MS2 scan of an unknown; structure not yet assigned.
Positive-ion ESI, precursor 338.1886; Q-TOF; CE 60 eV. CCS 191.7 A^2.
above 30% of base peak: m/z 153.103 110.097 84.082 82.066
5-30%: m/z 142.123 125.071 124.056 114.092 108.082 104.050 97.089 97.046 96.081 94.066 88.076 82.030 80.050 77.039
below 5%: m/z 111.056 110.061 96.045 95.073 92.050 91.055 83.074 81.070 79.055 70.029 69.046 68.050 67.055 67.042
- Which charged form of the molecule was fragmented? [M+H]+
- Which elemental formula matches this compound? C17H24FN3O3
- Proposed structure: COCCN1CCCC(NC(=O)C(=O)Nc2cc(C)ccc2F)C1
